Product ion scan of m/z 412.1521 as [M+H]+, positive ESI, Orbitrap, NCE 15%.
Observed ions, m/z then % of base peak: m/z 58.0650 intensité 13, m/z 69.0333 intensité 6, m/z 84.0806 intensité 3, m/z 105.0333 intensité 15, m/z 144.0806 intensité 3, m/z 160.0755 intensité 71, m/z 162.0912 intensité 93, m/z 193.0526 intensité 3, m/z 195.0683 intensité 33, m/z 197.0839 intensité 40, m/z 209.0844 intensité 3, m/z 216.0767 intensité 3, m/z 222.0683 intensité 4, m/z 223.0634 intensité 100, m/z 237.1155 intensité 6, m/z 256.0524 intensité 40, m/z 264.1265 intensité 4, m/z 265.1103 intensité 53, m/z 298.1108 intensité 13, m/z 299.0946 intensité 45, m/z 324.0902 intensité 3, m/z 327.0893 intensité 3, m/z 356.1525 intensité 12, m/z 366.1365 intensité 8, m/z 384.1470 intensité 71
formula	C21H22ClN5O2
groups	amide, aniline nitrogen, benzene ring, piperazine, aryl chloride
smiles	CCC(C(=O)N1CCN(c2cccc(Cl)c2)CC1)n1nnc2ccccc2c1=O
